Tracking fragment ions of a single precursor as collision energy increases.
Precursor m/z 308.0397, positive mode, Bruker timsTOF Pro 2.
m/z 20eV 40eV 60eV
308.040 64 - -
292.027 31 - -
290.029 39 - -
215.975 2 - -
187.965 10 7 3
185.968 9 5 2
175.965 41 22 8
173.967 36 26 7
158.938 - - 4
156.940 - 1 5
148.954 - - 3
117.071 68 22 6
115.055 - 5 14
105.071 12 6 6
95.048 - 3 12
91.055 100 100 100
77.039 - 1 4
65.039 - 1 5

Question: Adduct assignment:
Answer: [M+H]+
Question: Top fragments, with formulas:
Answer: 290.029 C13H13BrN3+, 173.967 C4H5BrN3+, 117.071 C9H9+, 115.055 C9H7+, 105.071 C8H9+, 91.055 C7H7+
Question: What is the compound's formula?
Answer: C13H14BrN3O
Question: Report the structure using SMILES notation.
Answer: OCC(Cc1ccccc1)Nc1ncc(Br)cn1
